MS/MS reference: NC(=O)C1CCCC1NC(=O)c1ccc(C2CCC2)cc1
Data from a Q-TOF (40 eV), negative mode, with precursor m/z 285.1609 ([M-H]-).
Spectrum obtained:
         m/z    Abundance   assignment
======================================
      93.036          131       C6H5O-
     103.056          122        C8H7-
     110.063          109      C6H8NO-
     128.052           64       C9H6N-
     146.061          995      C9H8NO-
     147.045          133
     174.091          641
     186.093          999    C12H12NO-
     198.093          191    C13H12NO-
     267.149          248   C17H19N2O-
Collision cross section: 178.8
